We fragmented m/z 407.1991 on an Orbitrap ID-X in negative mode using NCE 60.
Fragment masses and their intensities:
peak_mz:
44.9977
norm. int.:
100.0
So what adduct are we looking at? [M+HCOO]-. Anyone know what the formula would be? C20H27FN2O3. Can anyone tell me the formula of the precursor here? C21H28FN2O5-. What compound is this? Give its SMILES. CC(O)C(=O)N1CCN(C(=O)C2(c3ccc(F)cc3)CCCCC2)CC1.
